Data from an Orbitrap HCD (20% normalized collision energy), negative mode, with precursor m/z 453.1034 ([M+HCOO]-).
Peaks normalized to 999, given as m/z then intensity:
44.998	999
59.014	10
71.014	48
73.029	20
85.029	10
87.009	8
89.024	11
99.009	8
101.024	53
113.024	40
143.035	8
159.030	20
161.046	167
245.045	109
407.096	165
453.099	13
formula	C19H20O10
smiles	COc1c2ccoc2cc2oc(COC3OC(CO)C(O)C(O)C3O)cc(=O)c12
name	Khelloside
